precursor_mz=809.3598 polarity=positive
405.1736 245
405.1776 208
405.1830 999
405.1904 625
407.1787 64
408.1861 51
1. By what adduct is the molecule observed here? [2M+H]+
2. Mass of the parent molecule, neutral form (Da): 404.1770
3. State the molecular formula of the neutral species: C21H28N2O4S
4. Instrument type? Bruker timsTOF Pro 2
5. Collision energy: 40 eV
